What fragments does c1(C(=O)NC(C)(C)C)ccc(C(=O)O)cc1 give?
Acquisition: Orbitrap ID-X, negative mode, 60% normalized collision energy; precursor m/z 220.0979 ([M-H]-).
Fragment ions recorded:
5-30%: m/z 119.037, 120.045
>30%: m/z 41.998, 176.107
